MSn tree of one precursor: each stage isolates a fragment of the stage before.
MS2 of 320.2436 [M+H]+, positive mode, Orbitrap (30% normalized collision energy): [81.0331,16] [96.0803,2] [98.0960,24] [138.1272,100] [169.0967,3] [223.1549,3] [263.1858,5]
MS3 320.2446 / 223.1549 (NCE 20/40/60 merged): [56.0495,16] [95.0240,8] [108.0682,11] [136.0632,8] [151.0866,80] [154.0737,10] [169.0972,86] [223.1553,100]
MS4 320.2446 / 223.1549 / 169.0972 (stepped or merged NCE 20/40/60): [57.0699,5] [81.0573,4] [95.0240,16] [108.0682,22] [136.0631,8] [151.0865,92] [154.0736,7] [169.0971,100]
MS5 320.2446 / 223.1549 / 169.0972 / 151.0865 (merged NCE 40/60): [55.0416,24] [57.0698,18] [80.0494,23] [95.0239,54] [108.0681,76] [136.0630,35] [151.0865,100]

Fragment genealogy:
C17H30N5O+, minus C6H11N gives C11H19N4O+
formula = C17H29N5O
smiles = CC1(C)CC(=NNC(=O)c2cc(C(C)(C)C)[nH]n2)CC(C)(C)N1
